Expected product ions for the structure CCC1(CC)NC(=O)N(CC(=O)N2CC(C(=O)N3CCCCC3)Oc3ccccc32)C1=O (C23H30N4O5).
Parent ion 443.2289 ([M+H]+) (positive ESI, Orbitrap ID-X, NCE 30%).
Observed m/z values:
Strong (above 30% of base peak) at m/z 247.1441 [C14H19N2O2+].
Medium (5-30%) at m/z 141.1022 [C7H13N2O+] 169.0972 [C8H13N2O2+] 187.1077.
Weak (below 5%) at m/z 140.1070 [C8H14NO+] 197.0920 [C9H13N2O3+].
